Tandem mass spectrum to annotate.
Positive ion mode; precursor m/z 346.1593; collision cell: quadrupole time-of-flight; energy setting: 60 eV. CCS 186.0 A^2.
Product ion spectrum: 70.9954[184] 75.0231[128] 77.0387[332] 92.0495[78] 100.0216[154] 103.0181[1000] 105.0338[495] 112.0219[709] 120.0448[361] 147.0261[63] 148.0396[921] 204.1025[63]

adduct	[M+H]+
precursor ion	C18H24N3O2S+
diagnostic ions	105.0338 = benzoyl, 77.0387 = phenyl
formula	C18H23N3O2S
smiles	Cc1ncc(CN(C)C(=O)c2ccc(C(=O)NC(C)(C)C)cc2)s1
name	N4-tert-butyl-N1-methyl-N1-[(2-methyl-1,3-thiazol-5-yl)methyl]benzene-1,4-dicarboxamide
